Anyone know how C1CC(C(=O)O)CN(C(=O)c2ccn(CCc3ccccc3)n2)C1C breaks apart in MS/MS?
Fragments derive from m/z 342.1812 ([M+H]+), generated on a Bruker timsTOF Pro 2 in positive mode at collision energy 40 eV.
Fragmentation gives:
intense (over 30%): 105.0703 [C8H9+]; 199.0875 [C12H11N2O+]. moderate (5 to 30%): 98.0968 [C6H12N+]; 103.0546 [C8H7+]; 131.0498. faint (up to 5%): 77.0386 [C6H5+]; 79.0545 [C6H7+]; 95.0245 [C4H3N2O+]; 171.0928 [C11H11N2+].
